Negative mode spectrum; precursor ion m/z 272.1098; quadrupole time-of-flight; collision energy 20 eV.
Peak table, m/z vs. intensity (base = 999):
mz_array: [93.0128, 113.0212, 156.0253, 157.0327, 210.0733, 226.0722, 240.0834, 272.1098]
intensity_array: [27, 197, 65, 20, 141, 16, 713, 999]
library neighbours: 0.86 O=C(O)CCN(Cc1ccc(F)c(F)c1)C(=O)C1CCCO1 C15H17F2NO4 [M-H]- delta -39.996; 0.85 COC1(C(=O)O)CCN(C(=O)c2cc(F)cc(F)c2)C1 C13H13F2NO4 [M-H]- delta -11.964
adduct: [M-H]-
formula: C13H17F2NO3
neutral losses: CH4O (methanol) to 240.0834
smiles: O(C)CC(C)(CCO)NC(=O)c1ccc(F)c(F)c1
